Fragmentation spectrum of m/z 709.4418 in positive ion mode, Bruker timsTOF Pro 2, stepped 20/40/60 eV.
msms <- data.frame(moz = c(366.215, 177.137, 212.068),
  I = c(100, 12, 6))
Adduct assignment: [2M+Na]+. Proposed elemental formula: C20H29N3O2. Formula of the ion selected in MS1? C40H58N6NaO4+. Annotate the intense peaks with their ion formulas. 366.215 C20H29N3NaO2+; 212.068 C11H11NNaO2+; 177.137 C9H18N2Na+. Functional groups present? tertiary amine, urea, benzene ring, piperidine. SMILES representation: CN1CCC2C(CCCN2C(=O)NCC2CCOc3ccccc32)C1. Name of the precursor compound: N-[(3,4-dihydro-2H-1-benzopyran-4-yl)methyl]-6-methyl-decahydro-1,6-naphthyridine-1-carboxamide.
